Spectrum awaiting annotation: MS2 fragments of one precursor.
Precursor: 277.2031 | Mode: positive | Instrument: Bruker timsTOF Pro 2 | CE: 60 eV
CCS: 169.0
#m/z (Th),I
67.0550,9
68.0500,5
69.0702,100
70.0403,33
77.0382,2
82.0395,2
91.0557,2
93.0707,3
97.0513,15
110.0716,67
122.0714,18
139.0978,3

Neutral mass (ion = [M+H]+): 277.2031 - 1.0073 = 276.1958 Da.
Formula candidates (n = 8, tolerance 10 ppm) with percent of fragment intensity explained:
C12H25FN4O2 -1.2 ppm, 59%
C15H24N4O +2.9 ppm, 100%
C13H29N2O2P -3.0 ppm, 97%
C8H21FN10 +8.5 ppm, 91%
Taking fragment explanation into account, C15H24N4O ranks highest (+2.9 ppm; RDBE 6).
Can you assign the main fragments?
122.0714 C6H8N3+, loss of C9H17NO
110.0716 C5H8N3+, loss of C10H17NO
97.0513 C3H5N4+, loss of C12H20O
70.0403 C2H4N3+, loss of C13H21NO
69.0702 C5H9+, loss of C10H16N4O
Formula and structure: C15H24N4O; CC(C)CC1(C(=O)NCc2nncn2C2CC2)CCC1
